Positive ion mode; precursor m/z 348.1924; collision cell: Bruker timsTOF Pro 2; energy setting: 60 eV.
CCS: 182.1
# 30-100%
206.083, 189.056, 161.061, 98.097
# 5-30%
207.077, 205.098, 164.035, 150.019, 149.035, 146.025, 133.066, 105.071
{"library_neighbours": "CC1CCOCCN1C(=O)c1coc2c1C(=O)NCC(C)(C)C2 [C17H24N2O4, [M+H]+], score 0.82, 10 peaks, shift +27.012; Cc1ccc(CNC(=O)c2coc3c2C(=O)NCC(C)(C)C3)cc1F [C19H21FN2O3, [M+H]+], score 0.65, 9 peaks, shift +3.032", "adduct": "[M+H]+", "formula": "C18H25N3O4", "fragments": "206.083 C11H12NO3+; 205.098 C11H13N2O2+; 189.056 C11H9O3+; 161.061 C10H9O2+; 146.025 C8H4NO2+; 133.066 C9H9O+; 105.071 C8H9+; 98.097 C6H12N+", "rdbe": "8", "smiles": "CCC1C(=O)NCCCN1C(=O)c1coc2c1C(=O)NCC(C)(C)C2"}
